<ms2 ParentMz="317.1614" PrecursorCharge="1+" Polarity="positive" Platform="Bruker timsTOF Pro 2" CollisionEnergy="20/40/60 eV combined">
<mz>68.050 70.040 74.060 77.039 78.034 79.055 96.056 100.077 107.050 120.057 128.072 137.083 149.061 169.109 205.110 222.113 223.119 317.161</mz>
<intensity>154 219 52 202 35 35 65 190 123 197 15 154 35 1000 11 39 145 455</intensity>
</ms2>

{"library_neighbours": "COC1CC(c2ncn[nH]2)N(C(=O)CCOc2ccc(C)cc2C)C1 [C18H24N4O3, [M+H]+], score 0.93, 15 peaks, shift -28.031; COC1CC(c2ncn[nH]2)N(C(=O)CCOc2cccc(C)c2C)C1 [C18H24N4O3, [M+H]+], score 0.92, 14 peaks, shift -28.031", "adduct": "[M+H]+", "candidate_formulas": "C8H22ClFN8O2 (+0.9 ppm), C15H28Cl2F2 (+1.6 ppm), C16H20N4O3 (+1.8 ppm), C10H21N8O2P (+5.1 ppm), C10H22F2N4O5 (-5.4 ppm); 36 CHNOPSFCl formulas within 10 ppm", "formula": "C16H20N4O3", "fragments": "169.109 C7H13N4O+, 120.057 C6H6N3+, 100.077 C5H10NO+, 77.039 C6H5+, 70.040 C2H4N3+", "smiles": "COC1CC(c2ncn[nH]2)N(C(=O)CCOc2ccccc2)C1"}
